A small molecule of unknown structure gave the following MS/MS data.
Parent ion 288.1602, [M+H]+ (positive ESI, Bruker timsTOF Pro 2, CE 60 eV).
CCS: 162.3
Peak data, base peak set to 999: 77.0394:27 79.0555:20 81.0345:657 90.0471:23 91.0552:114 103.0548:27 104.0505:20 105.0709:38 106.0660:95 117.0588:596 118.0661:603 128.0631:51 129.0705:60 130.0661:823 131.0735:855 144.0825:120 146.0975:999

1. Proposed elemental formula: C17H21NO3
2. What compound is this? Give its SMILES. CC1Cc2ccccc2N1CC(O)COCc1ccco1
